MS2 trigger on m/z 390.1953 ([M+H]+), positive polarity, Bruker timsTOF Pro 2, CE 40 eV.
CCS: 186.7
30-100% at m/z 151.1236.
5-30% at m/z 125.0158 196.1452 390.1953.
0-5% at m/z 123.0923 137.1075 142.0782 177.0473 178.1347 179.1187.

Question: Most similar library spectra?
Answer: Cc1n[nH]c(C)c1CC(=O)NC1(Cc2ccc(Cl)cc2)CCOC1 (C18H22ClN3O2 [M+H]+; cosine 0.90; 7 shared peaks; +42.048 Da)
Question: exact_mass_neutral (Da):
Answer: 389.1870
Question: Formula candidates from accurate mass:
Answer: C20H33Cl2NO2 (-2.1 ppm), C21H28ClN3O2 (+2.6 ppm), C20H28N3O3P (+3.1 ppm), C16H26ClF2N7 (-6.7 ppm); 76 CHNOPSFCl formulas within 10 ppm
Question: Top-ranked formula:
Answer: C21H28ClN3O2
Question: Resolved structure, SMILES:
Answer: CCc1nn(C)c(CC)c1CC(=O)NC1(Cc2ccc(Cl)cc2)CCOC1
